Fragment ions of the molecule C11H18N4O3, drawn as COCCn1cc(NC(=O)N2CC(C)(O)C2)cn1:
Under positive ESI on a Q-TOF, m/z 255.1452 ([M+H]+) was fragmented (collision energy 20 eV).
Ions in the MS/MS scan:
255.146, 415 C11H19N4O3+ / 168.077, 1000 C7H10N3O2+ / 136.051, 96 C6H6N3O+ / 88.076, 160 C4H10NO+ / 70.066, 46 C4H8N+
CCS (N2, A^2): 164.0
